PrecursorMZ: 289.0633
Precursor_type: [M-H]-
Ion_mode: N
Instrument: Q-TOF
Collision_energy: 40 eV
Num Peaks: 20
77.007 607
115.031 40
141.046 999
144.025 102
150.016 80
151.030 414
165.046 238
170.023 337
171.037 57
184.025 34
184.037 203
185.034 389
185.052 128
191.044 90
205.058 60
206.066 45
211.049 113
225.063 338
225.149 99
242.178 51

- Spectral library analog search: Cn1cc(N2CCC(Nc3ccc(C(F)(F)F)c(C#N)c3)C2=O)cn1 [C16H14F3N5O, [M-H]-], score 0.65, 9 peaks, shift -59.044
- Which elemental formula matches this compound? C12H13F3N2OS
- Assign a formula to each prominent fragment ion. 225.063 C11H8F3N2-; 185.034 C8H4F3N2-; 170.023 C8H3F3N-; 141.046 C9H5N2-; 77.007 C2H5OS-
- Propose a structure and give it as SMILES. CC(CS(C)=O)Nc1cc(C#N)ccc1C(F)(F)F
